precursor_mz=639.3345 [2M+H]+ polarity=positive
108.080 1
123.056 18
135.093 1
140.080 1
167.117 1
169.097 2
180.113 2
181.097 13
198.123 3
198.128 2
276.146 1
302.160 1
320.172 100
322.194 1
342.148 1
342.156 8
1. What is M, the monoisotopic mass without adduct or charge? 319.1644
2. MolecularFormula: C15H21N5O3
3. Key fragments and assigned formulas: 320.172 C15H22N5O3+, 181.097 C9H13N2O2+, 123.056 C6H7N2O+
4. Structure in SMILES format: CCn1cc(OC2COCC2NC(=O)c2n[nH]c(C)c2C)cn1
5. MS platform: Bruker timsTOF Pro 2
6. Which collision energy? stepped 20/40/60 eV
7. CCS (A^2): 243.3
